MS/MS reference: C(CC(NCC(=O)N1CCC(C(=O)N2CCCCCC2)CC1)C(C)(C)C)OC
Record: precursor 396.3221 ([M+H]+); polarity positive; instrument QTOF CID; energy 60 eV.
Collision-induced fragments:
84.0816 18 C5H10N+
94.0654 3 C6H8N+
100.1125 100 C6H14N+
112.0761 62 C6H10NO+
211.1811 17 C12H23N2O+
